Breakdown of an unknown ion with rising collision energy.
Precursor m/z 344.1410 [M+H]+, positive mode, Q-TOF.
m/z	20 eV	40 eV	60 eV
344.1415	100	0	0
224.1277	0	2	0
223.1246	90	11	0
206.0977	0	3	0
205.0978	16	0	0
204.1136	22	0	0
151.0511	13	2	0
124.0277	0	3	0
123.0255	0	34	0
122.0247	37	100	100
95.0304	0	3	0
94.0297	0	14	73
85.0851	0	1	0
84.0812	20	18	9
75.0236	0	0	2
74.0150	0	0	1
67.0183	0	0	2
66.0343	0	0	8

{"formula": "C18H18FN3O3", "name": "4-fluoro-N-[1-(2-hydroxypyridine-3-carbonyl)piperidin-4-yl]benzamide", "smiles": "O=C(NC1CCN(C(=O)c2cccnc2O)CC1)c1ccc(F)cc1"}
